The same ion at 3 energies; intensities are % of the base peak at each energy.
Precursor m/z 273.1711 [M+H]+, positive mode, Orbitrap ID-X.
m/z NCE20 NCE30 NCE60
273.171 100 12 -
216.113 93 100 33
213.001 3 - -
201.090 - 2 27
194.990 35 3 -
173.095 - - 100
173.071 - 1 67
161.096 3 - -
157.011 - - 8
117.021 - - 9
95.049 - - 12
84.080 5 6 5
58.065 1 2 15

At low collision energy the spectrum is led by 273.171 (C15H21N4O+); at high energy, 173.095 (C10H11N3+) takes over.
1. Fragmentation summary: 216.113 C12H14N3O+, 201.090 C11H11N3O+, 173.095 C10H11N3+, 173.071 C10H9N2O+, 58.065 C3H8N+
2. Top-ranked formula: C15H20N4O
3. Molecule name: 6-methoxy-3-methyl-2-(4-methylpiperazin-1-yl)quinoxaline
4. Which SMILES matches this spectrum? COc1ccc2nc(N3CCN(C)CC3)c(C)nc2c1
